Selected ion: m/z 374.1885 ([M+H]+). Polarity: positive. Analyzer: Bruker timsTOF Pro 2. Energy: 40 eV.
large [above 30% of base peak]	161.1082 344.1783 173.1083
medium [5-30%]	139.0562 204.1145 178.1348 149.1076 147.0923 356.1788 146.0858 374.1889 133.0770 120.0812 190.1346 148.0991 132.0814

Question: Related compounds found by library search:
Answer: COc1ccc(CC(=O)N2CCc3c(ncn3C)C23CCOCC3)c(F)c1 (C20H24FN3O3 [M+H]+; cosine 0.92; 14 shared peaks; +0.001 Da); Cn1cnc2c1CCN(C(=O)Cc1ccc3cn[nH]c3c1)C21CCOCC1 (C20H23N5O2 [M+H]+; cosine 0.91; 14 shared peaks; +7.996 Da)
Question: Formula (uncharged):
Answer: C20H24FN3O3
Question: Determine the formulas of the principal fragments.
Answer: 356.1788 C20H23FN3O2+; 344.1783 C19H23FN3O2+; 149.1076 C9H13N2+; 148.0991 C9H12N2+; 139.0562 C8H8FO+; 120.0812 C8H10N+
Question: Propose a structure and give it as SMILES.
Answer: COc1ccc(F)cc1CC(=O)N1CCc2c(ncn2C)C12CCOCC2
